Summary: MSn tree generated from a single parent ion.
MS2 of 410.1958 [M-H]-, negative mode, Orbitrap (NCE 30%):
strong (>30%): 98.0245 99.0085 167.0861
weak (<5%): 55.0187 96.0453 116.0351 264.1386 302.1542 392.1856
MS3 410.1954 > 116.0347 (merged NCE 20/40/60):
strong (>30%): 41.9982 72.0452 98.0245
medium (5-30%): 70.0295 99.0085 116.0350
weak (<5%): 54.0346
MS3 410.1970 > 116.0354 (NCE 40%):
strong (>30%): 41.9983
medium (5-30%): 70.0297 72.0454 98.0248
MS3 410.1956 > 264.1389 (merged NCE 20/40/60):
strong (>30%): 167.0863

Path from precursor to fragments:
C24H28NO5- -(C20H22O2)-> C4H6NO3-
C24H28NO5- -(C20H22O2)-> C4H6NO3-
C24H28NO5- -(C6H10O4)-> C18H18NO-
Based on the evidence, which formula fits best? C24H29NO5
Best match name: Sacubitril
Elucidated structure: C(CC(=O)NC(Cc1ccc(-c2ccccc2)cc1)CC(C)C(=O)OCC)C(=O)O
